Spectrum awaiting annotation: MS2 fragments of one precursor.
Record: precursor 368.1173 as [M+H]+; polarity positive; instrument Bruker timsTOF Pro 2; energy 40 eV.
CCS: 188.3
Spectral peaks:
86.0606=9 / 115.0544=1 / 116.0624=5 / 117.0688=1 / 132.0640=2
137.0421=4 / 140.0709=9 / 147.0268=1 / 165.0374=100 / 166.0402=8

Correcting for [M+H]+, the parent compound comes out at 368.1173 - 1.0073 = 367.1100 Da.
Formula: C17H21NO6S, +2.9 ppm, RDBE 8 (one of 105 candidates at 10 ppm).
Interpreting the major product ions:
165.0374 C9H9OS+, loss of C8H13NO5
140.0709 C7H10NO2+, loss of C10H12O4S
137.0421 C8H9S+, loss of C9H13NO6
116.0624 C9H8+, loss of C8H14NO6S
86.0606 C4H8NO+, loss of C13H14O5S
Structure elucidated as C1(C(=O)O)COCCN1C(=O)CCS(=O)(=O)c1ccc2c(c1)CCC2; its formula is C17H21NO6S.
